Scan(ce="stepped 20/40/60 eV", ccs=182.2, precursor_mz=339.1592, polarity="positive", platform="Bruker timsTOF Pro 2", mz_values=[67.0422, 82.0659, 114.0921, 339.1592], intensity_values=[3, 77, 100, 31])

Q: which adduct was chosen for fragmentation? [M+H]+
Assigned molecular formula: C16H23ClN4O2
Composition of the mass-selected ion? C16H24ClN4O2+
To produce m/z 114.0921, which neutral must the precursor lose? C10H12ClN3O
SMILES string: COC1CC(C(=O)N2CCN(c3ncccc3Cl)CC2)N(C)C1
